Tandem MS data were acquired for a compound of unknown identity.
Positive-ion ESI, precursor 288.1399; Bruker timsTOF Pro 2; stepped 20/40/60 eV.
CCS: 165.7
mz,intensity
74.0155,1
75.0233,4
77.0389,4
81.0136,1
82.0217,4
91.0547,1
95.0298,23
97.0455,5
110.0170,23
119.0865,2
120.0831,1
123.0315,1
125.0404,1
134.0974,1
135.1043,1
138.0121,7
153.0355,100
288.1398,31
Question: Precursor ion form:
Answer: [M+H]+
Question: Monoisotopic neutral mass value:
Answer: 287.1322
Question: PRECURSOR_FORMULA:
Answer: C17H19FNO2+
Question: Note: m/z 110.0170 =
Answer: C6H3FO+
Question: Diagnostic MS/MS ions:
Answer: 77.0389 = phenyl
Question: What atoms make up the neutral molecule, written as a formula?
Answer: C17H18FNO2
Question: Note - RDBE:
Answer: 9
Question: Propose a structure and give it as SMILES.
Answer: COc1ccc(F)cc1C(=O)Nc1c(C)cc(C)cc1C
Question: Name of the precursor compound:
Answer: 5-fluoro-2-methoxy-N-(2,4,6-trimethylphenyl)benzamide
